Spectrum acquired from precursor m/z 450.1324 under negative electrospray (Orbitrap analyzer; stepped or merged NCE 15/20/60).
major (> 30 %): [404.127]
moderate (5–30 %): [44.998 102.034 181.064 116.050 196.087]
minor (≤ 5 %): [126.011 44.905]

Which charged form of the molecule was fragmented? [M+HCOO]-
Determine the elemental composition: C22H20ClN5O
Structure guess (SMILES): N#Cc1ccc(Cn2cncc2CN2CCN(c3cccc(Cl)c3)C(=O)C2)cc1
